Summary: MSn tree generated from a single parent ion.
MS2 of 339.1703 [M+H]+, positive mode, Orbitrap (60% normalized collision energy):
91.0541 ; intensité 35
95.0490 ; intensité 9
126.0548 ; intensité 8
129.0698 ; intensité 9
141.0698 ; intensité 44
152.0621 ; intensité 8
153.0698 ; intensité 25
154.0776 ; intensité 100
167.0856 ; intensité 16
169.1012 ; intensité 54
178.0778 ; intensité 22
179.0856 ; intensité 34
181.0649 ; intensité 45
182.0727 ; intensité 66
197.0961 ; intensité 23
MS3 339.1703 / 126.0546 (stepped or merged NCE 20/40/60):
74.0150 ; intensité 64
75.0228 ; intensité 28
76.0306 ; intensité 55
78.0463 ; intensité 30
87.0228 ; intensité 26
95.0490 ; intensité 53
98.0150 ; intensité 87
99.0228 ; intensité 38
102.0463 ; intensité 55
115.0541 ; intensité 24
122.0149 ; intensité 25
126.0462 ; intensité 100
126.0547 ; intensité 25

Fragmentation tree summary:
C20H23N2O3+, minus C14H15NO gives C6H8NO2+
{"formula": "C20H22N2O3", "smiles": "Cc1ccc(Oc2ccccc2CNC(=O)C2CCNC(=O)C2)cc1"}
